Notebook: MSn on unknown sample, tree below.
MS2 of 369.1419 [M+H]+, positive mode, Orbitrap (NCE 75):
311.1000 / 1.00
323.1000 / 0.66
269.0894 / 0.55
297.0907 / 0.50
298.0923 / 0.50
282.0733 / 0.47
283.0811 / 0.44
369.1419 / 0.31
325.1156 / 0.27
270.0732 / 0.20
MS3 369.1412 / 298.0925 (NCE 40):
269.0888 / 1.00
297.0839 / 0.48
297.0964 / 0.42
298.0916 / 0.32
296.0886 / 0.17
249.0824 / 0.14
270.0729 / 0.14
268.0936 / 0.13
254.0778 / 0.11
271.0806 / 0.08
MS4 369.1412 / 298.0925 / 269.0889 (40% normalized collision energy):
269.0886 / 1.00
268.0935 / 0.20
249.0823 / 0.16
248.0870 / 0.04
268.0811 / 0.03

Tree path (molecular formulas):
C21H19F2N2O2+, minus C4H7O gives C17H12F2N2O+, minus CHO gives C16H11F2N2+
1. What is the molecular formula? C21H18F2N2O2
2. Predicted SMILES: Oc1c(F)cc(-c2cnccc2-c2ccc(N3CCOCC3)cc2)cc1F
